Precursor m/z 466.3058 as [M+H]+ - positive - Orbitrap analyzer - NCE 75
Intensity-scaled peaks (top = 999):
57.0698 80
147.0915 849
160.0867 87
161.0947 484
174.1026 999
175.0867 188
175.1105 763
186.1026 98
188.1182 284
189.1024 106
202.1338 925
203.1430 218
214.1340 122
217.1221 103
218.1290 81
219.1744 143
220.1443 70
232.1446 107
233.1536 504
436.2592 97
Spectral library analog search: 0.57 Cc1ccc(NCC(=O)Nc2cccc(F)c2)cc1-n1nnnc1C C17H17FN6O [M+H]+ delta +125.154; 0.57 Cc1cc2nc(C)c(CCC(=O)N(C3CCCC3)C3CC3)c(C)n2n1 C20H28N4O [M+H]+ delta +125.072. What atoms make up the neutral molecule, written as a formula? C28H39N3O3. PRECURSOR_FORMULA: C28H40N3O3+. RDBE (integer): 11. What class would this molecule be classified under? Carbonyl compounds. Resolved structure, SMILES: Cc1cc2nc(NCCCO)n(CC(=O)c3cc(C(C)(C)C)c(O)c(C(C)(C)C)c3)c2cc1C.
